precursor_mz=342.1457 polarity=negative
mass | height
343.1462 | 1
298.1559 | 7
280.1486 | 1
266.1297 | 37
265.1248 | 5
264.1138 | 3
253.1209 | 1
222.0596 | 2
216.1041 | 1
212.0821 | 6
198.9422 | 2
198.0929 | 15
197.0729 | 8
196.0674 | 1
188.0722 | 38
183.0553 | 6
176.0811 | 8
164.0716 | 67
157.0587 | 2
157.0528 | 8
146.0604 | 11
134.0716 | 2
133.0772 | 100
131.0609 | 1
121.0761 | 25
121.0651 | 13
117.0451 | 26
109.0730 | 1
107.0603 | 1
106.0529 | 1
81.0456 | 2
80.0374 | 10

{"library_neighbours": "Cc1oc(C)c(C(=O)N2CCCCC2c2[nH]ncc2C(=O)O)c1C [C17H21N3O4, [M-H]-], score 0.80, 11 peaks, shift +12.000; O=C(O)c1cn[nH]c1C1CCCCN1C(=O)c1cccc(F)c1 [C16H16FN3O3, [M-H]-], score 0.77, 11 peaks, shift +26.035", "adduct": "[M-H]-", "candidate_formulas": "C18H21N3O4 (-0.7 ppm), C21H23ClFN (+7.8 ppm), C14H25N5OS2 (+8.5 ppm); 53 CHNOPSFCl formulas within 10 ppm", "formula": "C18H21N3O4", "fragments": "266.1297 C16H16N3O-; 198.0929 C13H12NO-; 188.0722 C11H10NO2-; 164.0716 C9H10NO2-; 133.0772 C8H9N2-; 121.0761 C7H9N2-; 121.0651 C8H9O-; 117.0451 C7H5N2-", "smiles": "O(C)Cc1cccc(C(=O)N2CCCCC2c2[nH]ncc2C(=O)O)c1", "instrument": "Bruker timsTOF Pro 2", "collision_energy": "40 eV", "ccs": "188.9"}
